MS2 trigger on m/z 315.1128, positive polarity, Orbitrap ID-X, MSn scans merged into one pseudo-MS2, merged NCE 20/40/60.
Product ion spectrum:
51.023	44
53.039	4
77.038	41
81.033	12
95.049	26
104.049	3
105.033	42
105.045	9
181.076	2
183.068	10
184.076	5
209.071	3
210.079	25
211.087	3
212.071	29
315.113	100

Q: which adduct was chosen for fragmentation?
[M+H]+
Can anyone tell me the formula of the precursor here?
C20H15N2O2+
m/z 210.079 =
C13H10N2O+
What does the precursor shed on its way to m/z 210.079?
C7H5O
Empirical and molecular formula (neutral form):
C20H14N2O2
Detected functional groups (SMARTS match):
amide, benzene ring
Compound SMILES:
O=C(Nc1ccc2nc(-c3ccccc3)oc2c1)c1ccccc1
